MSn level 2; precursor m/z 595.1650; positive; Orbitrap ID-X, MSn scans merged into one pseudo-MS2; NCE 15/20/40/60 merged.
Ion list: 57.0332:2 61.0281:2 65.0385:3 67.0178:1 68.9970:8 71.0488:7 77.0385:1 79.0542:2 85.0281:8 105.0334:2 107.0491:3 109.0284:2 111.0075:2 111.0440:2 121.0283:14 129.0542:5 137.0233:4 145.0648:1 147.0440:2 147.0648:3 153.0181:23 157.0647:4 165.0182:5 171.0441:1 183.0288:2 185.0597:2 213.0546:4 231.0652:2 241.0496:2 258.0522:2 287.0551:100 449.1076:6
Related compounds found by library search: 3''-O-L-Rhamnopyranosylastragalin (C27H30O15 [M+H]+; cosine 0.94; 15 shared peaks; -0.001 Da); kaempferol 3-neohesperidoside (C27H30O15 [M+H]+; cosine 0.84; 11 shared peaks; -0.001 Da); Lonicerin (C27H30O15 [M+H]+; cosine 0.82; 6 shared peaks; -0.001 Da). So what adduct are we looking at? [M+H]+. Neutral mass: 594.1585. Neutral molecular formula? C27H30O15. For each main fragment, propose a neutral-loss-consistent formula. 287.0551 C15H11O6+, 153.0181 C7H5O4+, 121.0283 C7H5O2+, 85.0281 C4H5O2+, 68.9970 C3HO2+. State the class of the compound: Flavonoid glycosides. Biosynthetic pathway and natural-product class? Shikimates and Phenylpropanoids; Flavonoids; Flavonols. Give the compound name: Kaempferol 3-robinobioside. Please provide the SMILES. CC1OC(OCC2OC(Oc3c(-c4ccc(O)cc4)oc4cc(O)cc(O)c4c3=O)C(O)C(O)C2O)C(O)C(O)C1O. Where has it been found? Ginkgo biloba, Camellia sinensis, Prunus avium, Morinda morindoides and others.
